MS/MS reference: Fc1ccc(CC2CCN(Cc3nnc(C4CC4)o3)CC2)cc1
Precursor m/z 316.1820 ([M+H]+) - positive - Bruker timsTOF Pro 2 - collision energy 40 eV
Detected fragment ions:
Big peaks (30-100%) at m/z 206.1342 [C13H17FN+].
Mid-size peaks (5-30%) at m/z 70.0651 [C4H8N+] / 96.0810 [C6H10N+] / 109.0450 [C7H6F+].
Small peaks (0-5%) at m/z 163.0920 [C11H12F+].
Collision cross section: 184.8
